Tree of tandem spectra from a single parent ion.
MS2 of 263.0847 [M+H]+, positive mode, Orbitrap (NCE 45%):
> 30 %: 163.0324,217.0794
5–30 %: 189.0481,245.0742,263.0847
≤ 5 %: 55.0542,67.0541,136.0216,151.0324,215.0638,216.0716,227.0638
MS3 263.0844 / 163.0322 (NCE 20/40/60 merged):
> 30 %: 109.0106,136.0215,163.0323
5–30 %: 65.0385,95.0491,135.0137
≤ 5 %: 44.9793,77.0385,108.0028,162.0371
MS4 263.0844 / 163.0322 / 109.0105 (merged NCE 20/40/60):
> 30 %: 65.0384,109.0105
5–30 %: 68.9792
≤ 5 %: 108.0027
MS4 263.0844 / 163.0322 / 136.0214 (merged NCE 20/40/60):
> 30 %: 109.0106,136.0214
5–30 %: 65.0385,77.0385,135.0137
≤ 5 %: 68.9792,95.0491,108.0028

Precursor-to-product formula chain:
C13H15N2O2S+, minus C5H8O2 gives C8H7N2S+, minus C2H2N2 gives C6H5S+
C13H15N2O2S+, minus C5H8O2 gives C8H7N2S+, minus CHN gives C7H6NS+
Q: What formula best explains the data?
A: C13H14N2O2S
Q: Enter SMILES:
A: c12ccccc1nc(N1CCC(C(=O)O)CC1)s2
